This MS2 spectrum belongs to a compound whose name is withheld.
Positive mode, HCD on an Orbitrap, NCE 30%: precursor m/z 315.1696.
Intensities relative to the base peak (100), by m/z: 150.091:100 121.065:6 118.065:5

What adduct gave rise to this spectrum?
[M+H]+
What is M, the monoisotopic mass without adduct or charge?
314.1630
What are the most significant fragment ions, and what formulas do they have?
150.091 C9H12NO+; 121.065 C8H9O+; 118.065 C8H8N+
What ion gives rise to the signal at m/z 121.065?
C8H9O+
Which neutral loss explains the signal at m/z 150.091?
C9H11NO2
Proposed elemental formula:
C18H22N2O3
What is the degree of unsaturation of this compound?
9
Substructure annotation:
methoxy; urea; benzene ring
Propose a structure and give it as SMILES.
COc1ccccc1C(CNC(=O)Nc1cccc(C)c1)OC
